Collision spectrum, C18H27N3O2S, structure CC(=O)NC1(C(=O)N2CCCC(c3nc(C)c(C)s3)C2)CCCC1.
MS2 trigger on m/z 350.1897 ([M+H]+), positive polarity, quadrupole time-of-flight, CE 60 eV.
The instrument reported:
70.0662:2[C4H8N+] 84.0820:79[C5H10N+] 86.0193:3 87.0271:3 126.0382:40[C6H8NS+] 126.0924:3[C7H12NO+] 127.0456:21[C6H9NS+] 128.0533:14[C6H10NS+] 140.0535:29[C7H10NS+] 153.0613:2[C8H11NS+] 154.0693:8[C8H12NS+] 168.0851:100[C9H14NS+] 197.1115:5[C10H17N2S+]
Ion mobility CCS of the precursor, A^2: 176.4
